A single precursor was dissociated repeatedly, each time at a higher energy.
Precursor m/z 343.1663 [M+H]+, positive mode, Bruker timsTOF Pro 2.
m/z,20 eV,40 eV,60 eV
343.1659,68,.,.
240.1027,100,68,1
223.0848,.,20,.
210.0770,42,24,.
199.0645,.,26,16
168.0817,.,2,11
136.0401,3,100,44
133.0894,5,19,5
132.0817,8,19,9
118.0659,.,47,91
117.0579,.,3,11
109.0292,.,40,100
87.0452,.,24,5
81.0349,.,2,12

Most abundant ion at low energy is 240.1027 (C15H14NO2+); at high energy it is 109.0292 (C6H5O2+).
Fragmentation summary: 240.1027 C15H14NO2+, 210.0770 C10H12NO4+, 199.0645 C12H9NO2+, 168.0817 C12H10N+, 136.0401 C7H6NO2+, 133.0894 C9H11N+, 132.0817 C9H10N+, 118.0659 C8H8N+
Which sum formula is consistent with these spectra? C19H22N2O4
Can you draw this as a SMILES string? COC(=O)CCNC(=O)c1ccoc1CN1c2ccccc2CC1C
